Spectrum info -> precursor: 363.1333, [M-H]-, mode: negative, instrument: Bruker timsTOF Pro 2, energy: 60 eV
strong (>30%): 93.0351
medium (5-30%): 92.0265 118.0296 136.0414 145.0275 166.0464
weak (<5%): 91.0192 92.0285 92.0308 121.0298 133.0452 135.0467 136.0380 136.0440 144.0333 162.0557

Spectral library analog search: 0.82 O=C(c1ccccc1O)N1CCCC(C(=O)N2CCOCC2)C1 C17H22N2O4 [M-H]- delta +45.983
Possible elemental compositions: C19H19F3N2O2 (+2.0 ppm), C17H24N4OS2 (+3.9 ppm), C15H26FN2O3PS (+5.5 ppm), C10H25FN4O7S (-6.1 ppm), C22H16N6 (-8.4 ppm); 98 CHNOPSFCl formulas within 10 ppm
What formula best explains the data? C19H19F3N2O2
Assign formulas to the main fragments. 145.0275 C7H4F3-, 118.0296 C7H4NO-, 93.0351 C6H5O-
What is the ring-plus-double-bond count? 10
Top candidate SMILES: O=C(c1ccccc1O)N1CCN(Cc2ccc(C(F)(F)F)cc2)CC1
